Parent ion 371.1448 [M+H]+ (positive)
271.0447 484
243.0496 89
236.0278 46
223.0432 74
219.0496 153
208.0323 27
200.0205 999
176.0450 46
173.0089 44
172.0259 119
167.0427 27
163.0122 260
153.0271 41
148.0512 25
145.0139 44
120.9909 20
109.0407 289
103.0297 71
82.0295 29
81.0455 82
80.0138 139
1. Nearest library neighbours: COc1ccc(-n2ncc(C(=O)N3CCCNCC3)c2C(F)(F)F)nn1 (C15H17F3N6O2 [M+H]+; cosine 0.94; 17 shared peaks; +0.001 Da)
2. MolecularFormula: C15H17F3N6O2
3. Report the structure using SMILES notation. COc1ccc(-n2ncc(C(=O)N3CCCC(N)C3)c2C(F)(F)F)nn1
4. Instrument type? Bruker timsTOF Pro 2
5. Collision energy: 60 eV
6. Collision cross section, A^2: 187.8
